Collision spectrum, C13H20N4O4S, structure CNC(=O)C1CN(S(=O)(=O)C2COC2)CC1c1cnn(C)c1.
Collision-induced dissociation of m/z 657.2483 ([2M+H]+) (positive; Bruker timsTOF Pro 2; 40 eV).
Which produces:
strong (>30%): 329.1277 [C13H21N4O4S+]
medium (5-30%): 181.1179 247.1567 268.0738 [C11H14N3O3S+] 299.1172 [C12H19N4O3S+]
weak (<5%): 191.1270
CCS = 242.6
